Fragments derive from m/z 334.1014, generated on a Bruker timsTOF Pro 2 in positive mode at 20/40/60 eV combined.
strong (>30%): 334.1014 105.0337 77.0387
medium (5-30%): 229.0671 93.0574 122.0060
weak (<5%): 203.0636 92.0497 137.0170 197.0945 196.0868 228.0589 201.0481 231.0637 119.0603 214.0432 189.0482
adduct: [M+H]+
neutral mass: 333.0936
formula: C19H15N3OS
precursor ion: C19H16N3OS+
fragments: 105.0337 C7H5O+; 93.0574 C6H7N+; 77.0387 C6H5+
name: N-[6-methyl-2-(thiophen-2-yl)imidazo[1,2-a]pyridin-3-yl]benzamide
smiles: Cc1ccc2nc(-c3cccs3)c(NC(=O)c3ccccc3)n2c1
